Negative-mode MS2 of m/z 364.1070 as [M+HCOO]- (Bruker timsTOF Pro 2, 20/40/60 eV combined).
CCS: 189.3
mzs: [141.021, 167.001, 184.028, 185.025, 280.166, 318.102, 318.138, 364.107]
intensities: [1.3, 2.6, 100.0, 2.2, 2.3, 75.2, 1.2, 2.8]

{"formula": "C16H18ClN3O2", "smiles": "O=C(NCc1ccc(Cl)cn1)NC(CO)Cc1ccccc1"}
